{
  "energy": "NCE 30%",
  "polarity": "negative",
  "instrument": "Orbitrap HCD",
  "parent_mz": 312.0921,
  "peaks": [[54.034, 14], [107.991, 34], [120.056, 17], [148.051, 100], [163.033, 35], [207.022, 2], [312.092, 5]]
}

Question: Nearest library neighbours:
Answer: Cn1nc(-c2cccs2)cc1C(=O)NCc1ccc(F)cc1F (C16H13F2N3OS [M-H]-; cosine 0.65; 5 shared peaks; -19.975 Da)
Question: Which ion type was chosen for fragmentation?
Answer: [M-H]-
Question: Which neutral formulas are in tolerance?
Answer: C15H15N5OS (-1.1 ppm), C16H21Cl2NO (-2.1 ppm), C11H18ClF2N3O3 (-3.5 ppm), C17H16ClN3O (+3.8 ppm); 22 CHNOPSFCl formulas within 5 ppm
Question: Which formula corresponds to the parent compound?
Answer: C15H15N5OS
Question: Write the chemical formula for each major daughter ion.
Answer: 163.033 C8H7N2S-, 148.051 C7H6N3O-, 120.056 C6H6N3-
Question: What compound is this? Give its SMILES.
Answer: Cc1cc(CNC(=O)c2cc(-c3cccs3)nn2C)ncn1
